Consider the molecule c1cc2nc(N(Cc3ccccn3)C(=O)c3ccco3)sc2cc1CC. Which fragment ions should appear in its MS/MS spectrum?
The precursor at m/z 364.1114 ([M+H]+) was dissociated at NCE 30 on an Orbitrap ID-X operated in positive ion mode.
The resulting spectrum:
strong (>30%): 253.079 [C15H13N2S+] 95.013 [C5H3O2+]
medium (5-30%): 364.111 [C20H18N3O2S+] 346.100 [C20H16N3OS+] 296.085 [C16H14N3OS+] 269.098 268.090 [C15H14N3S+] 185.071 [C11H9N2O+] 110.060
weak (<5%): 92.049 [C6H6N+]
